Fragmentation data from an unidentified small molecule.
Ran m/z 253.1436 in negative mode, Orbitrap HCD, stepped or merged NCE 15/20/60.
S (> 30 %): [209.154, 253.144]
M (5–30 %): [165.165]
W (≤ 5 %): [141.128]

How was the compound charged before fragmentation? [M-H]-
Q: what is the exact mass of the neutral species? 254.1518
Elemental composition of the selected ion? C14H21O4-
Major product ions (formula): 209.154 C13H21O2-, 165.165 C12H21-
Label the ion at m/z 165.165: C12H21-
Losses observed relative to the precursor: CO2 (carbon dioxide) to 209.154
Write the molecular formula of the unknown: C14H22O4
Sum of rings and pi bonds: 4
Compound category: Lactones / Gamma butyrolactones
Functional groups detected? carboxylic acid; lactone; long alkyl chain
Structure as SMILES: C=C1C(=O)OC(CCCCCCCC)C1C(=O)O
What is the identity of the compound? 3-Furancarboxylic acid, tetrahydro-4-methylene-2-octyl-5-oxo-, (2R,3S)-rel-
